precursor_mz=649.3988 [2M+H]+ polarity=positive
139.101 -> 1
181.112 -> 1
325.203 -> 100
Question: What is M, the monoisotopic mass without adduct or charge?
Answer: 324.1950
Question: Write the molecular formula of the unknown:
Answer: C19H24N4O
Question: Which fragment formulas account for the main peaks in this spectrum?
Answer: 325.203 C19H25N4O+
Question: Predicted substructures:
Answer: urea, benzene ring, pyrazole
Question: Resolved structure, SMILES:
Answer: O=C(NC1CCc2[nH]ncc2C1)NC(c1ccccc1)C1CCC1
Question: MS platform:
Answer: Bruker timsTOF Pro 2
Question: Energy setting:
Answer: 20 eV
Question: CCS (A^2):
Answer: 262.5
